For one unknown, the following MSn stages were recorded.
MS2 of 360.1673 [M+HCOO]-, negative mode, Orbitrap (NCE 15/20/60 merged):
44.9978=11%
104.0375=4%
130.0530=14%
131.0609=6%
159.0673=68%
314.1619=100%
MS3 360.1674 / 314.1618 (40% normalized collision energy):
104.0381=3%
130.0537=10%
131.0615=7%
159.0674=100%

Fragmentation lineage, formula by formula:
C17H22N5O4-, minus CH2O2 gives C16H20N5O2-
Formula	C16H21N5O2
Smiles	COCCC1(CNC(=O)Nc2cccc(-n3ccnn3)c2)CC1
